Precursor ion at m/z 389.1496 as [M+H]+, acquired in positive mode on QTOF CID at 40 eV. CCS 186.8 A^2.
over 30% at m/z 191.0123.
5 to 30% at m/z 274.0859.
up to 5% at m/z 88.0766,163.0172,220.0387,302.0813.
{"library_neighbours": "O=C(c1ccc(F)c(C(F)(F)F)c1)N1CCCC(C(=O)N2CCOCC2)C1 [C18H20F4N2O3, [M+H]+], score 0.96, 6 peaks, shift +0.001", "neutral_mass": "388.1410", "formula": "C18H20F4N2O3", "precursor_ion": "C18H21F4N2O3+", "fragments": "302.0813 C14H12F4NO2+, 88.0766 C4H10NO+", "neutral_losses": "C4H9NO (morpholine) to 302.0813", "rdbe": "8", "smiles": "O=C(c1cc(C(F)(F)F)ccc1F)N1CCCC(C(=O)N2CCOCC2)C1"}
